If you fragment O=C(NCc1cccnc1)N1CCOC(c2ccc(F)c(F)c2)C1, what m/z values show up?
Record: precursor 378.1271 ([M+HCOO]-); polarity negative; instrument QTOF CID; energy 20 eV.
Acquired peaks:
| m/z | rel. int. | ion |
|---|---|---|
| 198.0734 | 100 | C10H10F2NO- |
| 332.1247 | 20 | C17H16F2N3O2- |
| 176.0827 | 8 | C9H10N3O- |
| 158.0590 | 5 |  |
| 158.0632 | 3 |  |
| 133.0389 | 3 | C7H5N2O- |
| 133.0457 | 2 | C9H6F- |
